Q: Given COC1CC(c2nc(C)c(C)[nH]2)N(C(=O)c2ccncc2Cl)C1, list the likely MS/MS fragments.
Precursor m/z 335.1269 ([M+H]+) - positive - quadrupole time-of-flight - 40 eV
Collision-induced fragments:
213.043 [0.02] C9H10ClN2O2+ | 186.128 [0.02] | 151.087 [0.04] C8H11N2O+ | 147.092 [1.00] C9H11N2+ | 139.990 [0.43] C6H3ClNO+ | 132.068 [0.03] C8H8N2+ | 123.092 [0.12] C7H11N2+ | 111.995 [0.06] C5H3ClN+ | 91.055 [0.03]
